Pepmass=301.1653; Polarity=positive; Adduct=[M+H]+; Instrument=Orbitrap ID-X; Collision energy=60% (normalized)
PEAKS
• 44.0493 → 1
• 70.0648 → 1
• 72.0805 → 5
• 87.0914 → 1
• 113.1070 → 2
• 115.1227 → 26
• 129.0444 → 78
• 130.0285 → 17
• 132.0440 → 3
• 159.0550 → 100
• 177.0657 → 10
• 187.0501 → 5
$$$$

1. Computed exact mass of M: 300.1586
2. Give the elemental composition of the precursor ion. C16H21N4O2+
3. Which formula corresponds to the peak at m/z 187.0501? C10H7N2O2+
4. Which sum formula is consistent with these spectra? C16H20N4O2
5. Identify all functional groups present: amide; tertiary amine; benzene ring; piperazine; pyrimidine
6. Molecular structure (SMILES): CCN1CCN(C(=O)Cn2cnc3ccccc3c2=O)CC1
